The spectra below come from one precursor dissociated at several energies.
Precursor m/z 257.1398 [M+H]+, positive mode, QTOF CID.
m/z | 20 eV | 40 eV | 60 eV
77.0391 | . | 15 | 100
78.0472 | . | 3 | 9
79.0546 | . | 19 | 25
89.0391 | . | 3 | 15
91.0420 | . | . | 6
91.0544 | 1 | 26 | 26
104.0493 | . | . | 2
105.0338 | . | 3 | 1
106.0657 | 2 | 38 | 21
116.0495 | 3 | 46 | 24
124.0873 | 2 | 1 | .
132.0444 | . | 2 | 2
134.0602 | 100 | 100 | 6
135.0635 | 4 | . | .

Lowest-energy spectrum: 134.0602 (C8H8NO+) on top. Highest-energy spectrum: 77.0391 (C6H5+) on top.
Q: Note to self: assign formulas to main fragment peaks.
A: 134.0602 C8H8NO+, 116.0495 C8H6N+, 106.0657 C7H8N+, 91.0544 C7H7+, 89.0391 C7H5+, 79.0546 C6H7+, 77.0391 C6H5+
Q: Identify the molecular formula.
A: C14H16N4O
Q: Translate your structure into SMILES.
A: CNc1ccccc1C(=O)N1CCCc2n[nH]cc21
Q: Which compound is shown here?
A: N-methyl-2-{2H,4H,5H,6H,7H-pyrazolo[4,3-b]pyridine-4-carbonyl}aniline
